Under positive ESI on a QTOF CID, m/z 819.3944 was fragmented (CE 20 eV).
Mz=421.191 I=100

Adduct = [2M+Na]+
Formula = C23H27FN2O3
